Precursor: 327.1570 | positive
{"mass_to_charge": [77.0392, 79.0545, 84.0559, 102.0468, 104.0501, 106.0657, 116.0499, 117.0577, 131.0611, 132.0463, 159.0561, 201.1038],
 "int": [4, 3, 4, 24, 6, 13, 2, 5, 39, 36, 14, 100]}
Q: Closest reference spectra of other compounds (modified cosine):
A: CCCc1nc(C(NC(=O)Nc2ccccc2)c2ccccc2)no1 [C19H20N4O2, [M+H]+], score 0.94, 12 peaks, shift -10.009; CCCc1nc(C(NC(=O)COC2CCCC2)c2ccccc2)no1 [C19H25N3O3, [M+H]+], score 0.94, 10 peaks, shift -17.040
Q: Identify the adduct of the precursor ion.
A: [M+H]+
Q: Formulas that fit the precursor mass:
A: C16H18N6O2 (+1.8 ppm), C14H28FO3PS (+5.0 ppm), C12H24ClFN4O3 (-7.3 ppm); 47 CHNOPSFCl formulas within 10 ppm
Q: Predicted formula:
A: C16H18N6O2
Q: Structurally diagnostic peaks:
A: 77.0392 = phenyl
Q: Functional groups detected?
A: urea, benzene ring, pyrazole
Q: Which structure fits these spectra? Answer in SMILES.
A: N(C(=O)Nc1cn[nH]c1)C(c1ccccc1)c1noc(CCC)n1
Q: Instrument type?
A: Bruker timsTOF Pro 2
Q: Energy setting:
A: stepped 20/40/60 eV
Q: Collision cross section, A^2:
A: 179.4
